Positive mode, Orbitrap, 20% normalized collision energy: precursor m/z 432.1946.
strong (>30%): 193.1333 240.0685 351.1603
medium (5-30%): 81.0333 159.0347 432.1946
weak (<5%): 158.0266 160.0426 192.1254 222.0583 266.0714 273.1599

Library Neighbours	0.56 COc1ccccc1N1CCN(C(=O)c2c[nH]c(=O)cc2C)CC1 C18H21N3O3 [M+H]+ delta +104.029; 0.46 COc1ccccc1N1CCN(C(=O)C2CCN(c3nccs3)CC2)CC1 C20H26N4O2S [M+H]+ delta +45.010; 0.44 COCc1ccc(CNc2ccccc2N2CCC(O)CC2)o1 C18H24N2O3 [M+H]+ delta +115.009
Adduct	[M+H]+
Formula	C22H29N3O4S
Precursor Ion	C22H30N3O4S+
Class	Organic oxygen compounds > Organooxygen compounds > Ethers
Smiles	O=C(C[S+]([O-])Cc1ccco1)NCC=CCOc1cc(CN2CCCCC2)ccn1
Name	lafutidine
